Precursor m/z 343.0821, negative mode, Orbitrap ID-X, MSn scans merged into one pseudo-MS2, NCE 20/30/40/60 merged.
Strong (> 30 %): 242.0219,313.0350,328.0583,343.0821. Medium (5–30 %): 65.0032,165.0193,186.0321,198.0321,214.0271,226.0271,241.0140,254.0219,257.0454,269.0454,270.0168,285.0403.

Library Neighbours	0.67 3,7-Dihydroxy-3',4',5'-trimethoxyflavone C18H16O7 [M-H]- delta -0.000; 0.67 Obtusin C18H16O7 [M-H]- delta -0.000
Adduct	[M-H]-
Neutral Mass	344.0896
Candidate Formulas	C14H20F4OS2 (+0.6 ppm), C18H16O7 (-0.7 ppm), C10H20N2O9S (+1.2 ppm), C13H25ClO4S2 (+3.2 ppm); 50 CHNOPSFCl formulas within 5 ppm
Formula	C18H16O7
Precursor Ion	C18H15O7-
Np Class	Shikimates and Phenylpropanoids; Flavonoids; Flavonols
Groups	phenol; methoxy; benzene ring
Name	Ayanin
Smiles	COc1cc(O)c2c(=O)c(OC)c(-c3ccc(OC)c(O)c3)oc2c1
Reported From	Melicope semecarpifolia, Kaempferia parviflora, Heliotropium chenopodiaceum, Distemonanthus benthamianus and others
